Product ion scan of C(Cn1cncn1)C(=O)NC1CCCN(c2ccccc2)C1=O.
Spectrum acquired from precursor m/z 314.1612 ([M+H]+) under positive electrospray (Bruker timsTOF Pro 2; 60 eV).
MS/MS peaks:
146.0973 999 [C10H12N+]; 104.0497 234 [C7H6N+];
106.0654 208 [C7H8N+]; 77.0388 125 [C6H5+];
144.0813 110 [C10H10N+]; 131.0734 53 [C9H9N+];
173.1083 49 [C11H13N2+]; 118.0656 46 [C8H8N+];
130.0652 43 [C9H8N+]; 70.0401 34 [C2H4N3+];
117.0578 30 [C8H7N+]
Collision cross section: 165.8
